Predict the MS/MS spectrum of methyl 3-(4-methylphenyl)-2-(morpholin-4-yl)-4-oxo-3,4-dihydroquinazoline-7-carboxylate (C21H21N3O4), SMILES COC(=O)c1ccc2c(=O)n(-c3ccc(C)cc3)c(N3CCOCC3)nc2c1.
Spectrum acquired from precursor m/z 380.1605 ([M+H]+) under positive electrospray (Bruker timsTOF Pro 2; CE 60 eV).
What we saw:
m/z 91.055 (71) C7H7+ / 117.058 (61) / 120.045 (57) / 205.077 (56) C14H9N2+ / 206.084 (52) / 233.071 (100) C15H9N2O+ / 234.079 (87) / 293.093 (83) C17H13N2O3+
